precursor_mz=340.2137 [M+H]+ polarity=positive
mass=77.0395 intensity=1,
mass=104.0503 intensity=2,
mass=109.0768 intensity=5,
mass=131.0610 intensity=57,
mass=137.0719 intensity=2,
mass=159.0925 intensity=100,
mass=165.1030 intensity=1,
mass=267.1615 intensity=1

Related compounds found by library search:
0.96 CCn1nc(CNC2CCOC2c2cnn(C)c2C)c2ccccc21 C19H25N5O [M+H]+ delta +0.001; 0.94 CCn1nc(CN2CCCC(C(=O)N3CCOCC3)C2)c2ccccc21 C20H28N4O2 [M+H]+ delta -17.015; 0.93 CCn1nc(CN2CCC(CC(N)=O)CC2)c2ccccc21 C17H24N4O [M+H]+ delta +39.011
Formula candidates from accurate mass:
C19H25N5O (+1.5 ppm), C11H29N7O3S (+3.4 ppm), C13H27F2N5O3 (-5.2 ppm), C14H25F4N5 (+5.4 ppm), C12H30N5O4P (+8.5 ppm); 22 CHNOPSFCl formulas within 10 ppm
Formula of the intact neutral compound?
C19H25N5O
Proposed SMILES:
CCn1nc(CNC2CCOC2c2cn(C)nc2C)c2ccccc21
Instrument:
Bruker timsTOF Pro 2
Energy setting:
40 eV
Collision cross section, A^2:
187.3
